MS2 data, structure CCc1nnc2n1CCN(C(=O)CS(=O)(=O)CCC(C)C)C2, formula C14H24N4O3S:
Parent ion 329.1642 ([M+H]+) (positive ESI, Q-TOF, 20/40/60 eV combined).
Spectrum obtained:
BEGIN PEAKS
98.071: 4% = C4H8N3+
110.072: 5% = C5H8N3+
111.079: 4%
115.055: 8%
124.087: 17% = C6H10N3+
141.070: 49%
151.098: 100% = C7H11N4+
153.114: 6% = C7H13N4+
179.094: 3% = C8H11N4O+
194.116: 5%
195.123: 3% = C9H15N4O+
329.165: 85% = C14H25N4O3S+
END PEAKS
CCS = 176.7
